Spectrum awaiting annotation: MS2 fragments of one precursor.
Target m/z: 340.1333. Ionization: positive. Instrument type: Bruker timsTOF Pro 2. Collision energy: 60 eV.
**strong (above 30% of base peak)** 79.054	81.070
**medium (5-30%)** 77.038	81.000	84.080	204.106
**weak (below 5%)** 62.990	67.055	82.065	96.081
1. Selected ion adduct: [M+H]+
2. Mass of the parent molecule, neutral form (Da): 339.1253
3. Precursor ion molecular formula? C15H22N3O4S+
4. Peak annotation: 204.106 C9H18NO2S+, 84.080 C5H10N+, 81.070 C6H9+, 81.000 CH5O2S+, 79.054 C6H7+
5. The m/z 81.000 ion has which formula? CH5O2S+
6. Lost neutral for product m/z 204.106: C6H4N2O2
7. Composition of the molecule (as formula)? C15H21N3O4S
8. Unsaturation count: 7
9. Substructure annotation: tertiary amine; furan
10. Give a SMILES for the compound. CN(Cc1nc(-c2ccoc2)no1)C1CCCCC1S(C)(=O)=O
